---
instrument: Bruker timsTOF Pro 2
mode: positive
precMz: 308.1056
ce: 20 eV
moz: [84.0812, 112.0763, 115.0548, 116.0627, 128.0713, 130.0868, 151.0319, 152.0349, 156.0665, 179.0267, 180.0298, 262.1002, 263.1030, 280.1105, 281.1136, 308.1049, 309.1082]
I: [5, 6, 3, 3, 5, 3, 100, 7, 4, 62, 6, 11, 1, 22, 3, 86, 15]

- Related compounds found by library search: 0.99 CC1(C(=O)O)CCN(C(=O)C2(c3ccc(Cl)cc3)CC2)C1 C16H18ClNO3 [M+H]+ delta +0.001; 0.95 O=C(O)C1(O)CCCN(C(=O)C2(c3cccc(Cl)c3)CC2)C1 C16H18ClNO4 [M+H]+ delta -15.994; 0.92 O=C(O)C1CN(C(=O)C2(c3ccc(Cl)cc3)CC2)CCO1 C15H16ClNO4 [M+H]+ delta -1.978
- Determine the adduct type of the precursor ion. [M+H]+
- Formula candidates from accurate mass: C16H18ClNO3 (+2.6 ppm), C14H20ClF2NS (+3.3 ppm), C12H16F3N3OS (+5.6 ppm), C11H15F6NO2 (-7.7 ppm), C11H16ClF2N5O (-9.2 ppm); 46 CHNOPSFCl formulas within 10 ppm
- Which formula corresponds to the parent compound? C16H18ClNO3
- Top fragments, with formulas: 280.1105 C15H19ClNO2+, 262.1002 C15H17ClNO+, 179.0267 C10H8ClO+, 156.0665 C7H10NO3+, 151.0319 C9H8Cl+, 128.0713 C6H10NO2+, 112.0763 C6H10NO+, 84.0812 C5H10N+
- What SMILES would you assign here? CC1(C(=O)O)CCN(C(=O)C2(c3cccc(Cl)c3)CC2)C1
- Compound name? 1-[1-(3-chlorophenyl)cyclopropanecarbonyl]-3-methylpyrrolidine-3-carboxylic acid
